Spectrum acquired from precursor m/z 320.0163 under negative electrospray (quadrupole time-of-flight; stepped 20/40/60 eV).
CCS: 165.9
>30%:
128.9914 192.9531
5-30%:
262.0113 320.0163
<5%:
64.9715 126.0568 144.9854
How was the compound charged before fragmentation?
[M-H]-
Possible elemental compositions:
C12H13ClFNO4S (-0.6 ppm), C8H3F4N7O3 (+0.7 ppm), C14H4FN7S (+0.9 ppm), C8H11F3NO7P (+3.3 ppm), C8H14F2NO6PS (-3.7 ppm); 84 CHNOPSFCl formulas within 10 ppm
Formula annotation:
C12H13ClFNO4S
Formula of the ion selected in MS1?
C12H12ClFNO4S-
Fragment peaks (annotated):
262.0113 C10H10ClFNO2S-; 192.9531 C6H3ClFO2S-; 128.9914 C6H3ClF-; 64.9715 HO2S-
Inferred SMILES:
O=C(O)CN(CC1CC1)S(=O)(=O)c1cc(F)ccc1Cl
